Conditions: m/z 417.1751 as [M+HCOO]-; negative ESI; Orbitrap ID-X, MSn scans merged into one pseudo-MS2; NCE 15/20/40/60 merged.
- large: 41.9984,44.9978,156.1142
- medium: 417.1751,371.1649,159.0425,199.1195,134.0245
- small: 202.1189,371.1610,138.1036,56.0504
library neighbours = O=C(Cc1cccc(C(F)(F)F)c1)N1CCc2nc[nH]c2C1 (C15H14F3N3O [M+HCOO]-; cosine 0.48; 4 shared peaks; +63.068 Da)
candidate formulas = C17H23F3N4O2 (-1.1 ppm), C13H29ClN4O6 (-1.8 ppm), C13H30FN4O3PS (+2.3 ppm), C13H33N4O2PS2 (-3.6 ppm), C12H26F2N6O3S (+3.7 ppm); 37 CHNOPSFCl formulas within 5 ppm
formula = C17H23F3N4O2
smiles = N(CC1CCCN(C(=O)NCCc2ccccc2C(F)(F)F)C1)C(N)=O
